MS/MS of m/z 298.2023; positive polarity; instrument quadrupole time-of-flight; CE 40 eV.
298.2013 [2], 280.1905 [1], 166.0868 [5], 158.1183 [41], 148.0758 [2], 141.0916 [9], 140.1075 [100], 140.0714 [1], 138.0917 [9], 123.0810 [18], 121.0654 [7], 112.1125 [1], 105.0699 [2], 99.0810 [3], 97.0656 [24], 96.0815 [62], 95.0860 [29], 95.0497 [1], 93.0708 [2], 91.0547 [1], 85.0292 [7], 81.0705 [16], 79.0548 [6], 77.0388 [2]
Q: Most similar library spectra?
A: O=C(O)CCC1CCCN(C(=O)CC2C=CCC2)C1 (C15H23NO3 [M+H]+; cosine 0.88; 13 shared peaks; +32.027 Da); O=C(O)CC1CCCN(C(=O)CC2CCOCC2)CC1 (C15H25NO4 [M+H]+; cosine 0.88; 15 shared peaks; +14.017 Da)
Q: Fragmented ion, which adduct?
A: [M+H]+
Q: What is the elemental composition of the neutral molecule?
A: C16H27NO4
Q: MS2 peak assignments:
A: 158.1183 C8H16NO2+, 140.1075 C8H14NO+, 138.0917 C8H12NO+, 123.0810 C8H11O+, 97.0656 C6H9O+, 96.0815 C6H10N+, 95.0860 C7H11+, 81.0705 C6H9+
Q: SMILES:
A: O=C(O)CCC1CCCN(C(=O)CCC2CCCCO2)C1
